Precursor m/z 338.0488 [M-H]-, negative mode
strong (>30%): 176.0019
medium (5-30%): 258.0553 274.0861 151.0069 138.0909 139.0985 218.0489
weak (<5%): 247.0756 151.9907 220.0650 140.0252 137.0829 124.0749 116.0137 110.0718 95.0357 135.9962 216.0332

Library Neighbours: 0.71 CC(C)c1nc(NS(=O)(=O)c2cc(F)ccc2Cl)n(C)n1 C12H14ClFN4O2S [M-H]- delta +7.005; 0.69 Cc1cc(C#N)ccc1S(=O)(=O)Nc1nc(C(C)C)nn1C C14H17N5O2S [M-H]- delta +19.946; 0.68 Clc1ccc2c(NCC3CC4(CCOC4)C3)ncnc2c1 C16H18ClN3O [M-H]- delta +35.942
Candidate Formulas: C13H14ClN5O2S (+1.2 ppm), C9H15FN5O4PS (-1.7 ppm), C10H17F4NO3S2 (-7.4 ppm); 98 CHNOPSFCl formulas within 10 ppm
Formula: C13H14ClN5O2S
Precursor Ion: C13H13ClN5O2S-
Rdbe: 9
Smiles: C(C)(C)c1nc(NS(=O)(=O)c2cccc(Cl)c2C#N)n(C)n1
Instrument: Bruker timsTOF Pro 2
Collision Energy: 40 eV
Ccs: 173.3
